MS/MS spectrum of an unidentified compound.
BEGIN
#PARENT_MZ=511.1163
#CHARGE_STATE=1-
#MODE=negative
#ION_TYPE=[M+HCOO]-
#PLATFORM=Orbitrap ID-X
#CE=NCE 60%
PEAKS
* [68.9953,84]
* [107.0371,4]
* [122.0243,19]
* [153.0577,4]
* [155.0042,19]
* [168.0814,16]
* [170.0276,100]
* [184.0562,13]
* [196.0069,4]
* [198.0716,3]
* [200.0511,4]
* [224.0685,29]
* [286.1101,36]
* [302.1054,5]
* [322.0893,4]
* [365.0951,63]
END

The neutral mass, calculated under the [M+HCOO]- assumption, is 511.1163 - 44.9982 = 466.1181 Da.
Formula: C22H21F3N2O4S, +1.5 ppm, RDBE 12 (one of 193 candidates at 5 ppm).
Explaining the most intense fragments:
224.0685 C12H9F3N-, loss of C11H13NO6S
196.0069 C8H6NO3S-, loss of C15H16F3NO3
170.0276 C7H8NO2S-, loss of C16H14F3NO4
168.0814 C12H10N-, loss of C11H12F3NO6S
155.0042 C6H5NO2S-, loss of C17H17F3NO4
68.9953 CF3-, loss of C22H22N2O6S
Give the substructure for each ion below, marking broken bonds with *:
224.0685 *c1cn(*)c(-c2ccccc2C(F)(F)F)c1C
196.0069 *C(=O)Nc1ccc(S(C)(=O)=O)cc1
170.0276 *Nc1ccc(S(C)(=O)=O)cc1
155.0042 *Nc1ccc(S(*)(=O)=O)cc1
Is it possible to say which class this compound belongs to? Anilides
The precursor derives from Esaxerenone (C22H21F3N2O4S), SMILES Cc1c(C(=O)Nc2ccc(S(C)(=O)=O)cc2)cn(CCO)c1-c1ccccc1C(F)(F)F.
